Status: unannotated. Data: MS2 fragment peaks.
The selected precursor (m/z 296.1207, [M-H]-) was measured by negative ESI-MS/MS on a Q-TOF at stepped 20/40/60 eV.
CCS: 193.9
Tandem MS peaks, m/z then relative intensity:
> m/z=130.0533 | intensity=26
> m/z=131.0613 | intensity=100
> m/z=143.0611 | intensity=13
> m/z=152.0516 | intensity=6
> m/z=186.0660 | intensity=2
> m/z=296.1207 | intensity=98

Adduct [M-H]- -> M = 296.1207 + 1.0073 = 297.1280 Da
Elemental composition C17H16FN3O (+0.8 ppm, RDBE 11), picked from 27 formulas within 10 ppm.
My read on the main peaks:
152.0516 C8H7FNO-, loss of C9H8N2
143.0611 C9H7N2-, loss of C8H8FNO
131.0613 C8H7N2-, loss of C9H8FNO
130.0533 C8H6N2-, loss of C9H9FNO
Record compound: N-[2-(1H-1,3-benzodiazol-2-yl)ethyl]-3-fluoro-4-methylbenzamide [C17H16FN3O] Cc1ccc(C(=O)NCCc2nc3ccccc3[nH]2)cc1F
Some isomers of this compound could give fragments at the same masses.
